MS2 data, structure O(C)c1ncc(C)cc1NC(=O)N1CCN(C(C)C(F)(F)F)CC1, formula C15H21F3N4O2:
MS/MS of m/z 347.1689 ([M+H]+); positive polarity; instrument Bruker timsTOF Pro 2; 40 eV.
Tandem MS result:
{165.067, 100}|{150.043, 39}|{183.111, 5}|{140.069, 3}|{137.072, 3}
CCS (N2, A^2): 186.0
